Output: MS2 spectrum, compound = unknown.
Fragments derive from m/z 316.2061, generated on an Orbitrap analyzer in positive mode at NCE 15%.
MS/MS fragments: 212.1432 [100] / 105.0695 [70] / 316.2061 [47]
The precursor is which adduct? [M+H]+
Molecular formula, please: C23H25N
Any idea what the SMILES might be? CC(NCCC(c1ccccc1)c1ccccc1)c1ccccc1
Assigned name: fendiline
